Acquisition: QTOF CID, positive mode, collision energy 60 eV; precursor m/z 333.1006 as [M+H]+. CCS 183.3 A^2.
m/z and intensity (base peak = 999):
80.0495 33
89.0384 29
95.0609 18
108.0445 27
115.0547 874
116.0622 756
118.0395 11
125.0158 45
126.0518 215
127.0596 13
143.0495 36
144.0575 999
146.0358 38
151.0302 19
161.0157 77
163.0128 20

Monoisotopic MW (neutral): 332.0928
Proposed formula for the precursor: C17H18ClN2O3+
Annotate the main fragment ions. 161.0157 C10H6Cl+, 143.0495 C10H7O+, 125.0158 C7H6Cl+, 116.0622 C9H8+, 115.0547 C9H7+, 80.0495 C5H6N+
Which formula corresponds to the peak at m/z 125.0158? C7H6Cl+
Neutral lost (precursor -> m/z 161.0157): C7H12N2O3
Which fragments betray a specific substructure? 125.0158 = chlorobenzyl
Determine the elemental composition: C17H17ClN2O3
Rings/DBs: 10
Contained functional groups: amide; alcohol; benzene ring; aryl chloride
Identify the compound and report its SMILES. O=C(C1CC1c1cccc(Cl)c1)N1CC(c2cc(CO)on2)C1
